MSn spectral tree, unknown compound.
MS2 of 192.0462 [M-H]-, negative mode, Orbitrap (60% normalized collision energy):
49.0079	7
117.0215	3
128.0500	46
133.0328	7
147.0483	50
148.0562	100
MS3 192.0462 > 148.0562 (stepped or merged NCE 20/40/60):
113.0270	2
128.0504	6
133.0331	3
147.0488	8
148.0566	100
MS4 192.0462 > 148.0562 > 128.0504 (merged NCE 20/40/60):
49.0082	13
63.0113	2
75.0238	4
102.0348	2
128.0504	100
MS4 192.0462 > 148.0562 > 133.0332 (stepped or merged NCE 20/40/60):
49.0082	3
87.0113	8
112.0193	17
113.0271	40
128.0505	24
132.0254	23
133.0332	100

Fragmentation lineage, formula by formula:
C10H7FNO2- -(CO2)-> C9H7FN- -(FH)-> C9H6N-
C10H7FNO2- -(CO2)-> C9H7FN- -(CH3)-> C8H4FN-
formula	C10H8FNO2
smiles	Cc1cc(F)cc2[nH]c(C(=O)O)cc12
